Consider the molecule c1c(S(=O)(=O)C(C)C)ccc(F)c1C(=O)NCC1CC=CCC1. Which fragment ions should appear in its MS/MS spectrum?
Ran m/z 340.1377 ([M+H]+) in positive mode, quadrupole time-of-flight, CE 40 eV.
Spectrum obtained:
• 95.087 191 (C7H11+)
• 122.017 171 (C7H3FO+)
• 139.044 42
• 165.996 81
• 186.003 227 (C7H5FNO2S+)
• 186.987 999 (C7H4FO3S+)
• 204.013 98 (C7H7FNO3S+)
• 229.034 625 (C10H10FO3S+)
